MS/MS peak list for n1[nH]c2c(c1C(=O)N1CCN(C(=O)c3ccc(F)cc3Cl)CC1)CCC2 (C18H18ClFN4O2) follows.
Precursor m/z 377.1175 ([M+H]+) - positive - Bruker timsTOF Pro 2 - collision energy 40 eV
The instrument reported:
minor, 0-5% | 77.0385 [C6H5+], 128.9908 [C6H3ClF+], 243.0698 [C11H13ClFN2O+]
dominant, 30-100% | 135.0554 [C7H7N2O+], 156.9853 [C7H3ClFO+]
Ion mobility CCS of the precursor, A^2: 186.2
